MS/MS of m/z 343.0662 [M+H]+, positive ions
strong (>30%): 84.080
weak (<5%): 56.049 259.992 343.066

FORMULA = C14H19IN2
SMILES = Ic1cccc2c1CCN(C1CCCNC1)C2
INSTRUMENT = Orbitrap ID-X
COLLISION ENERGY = NCE 30
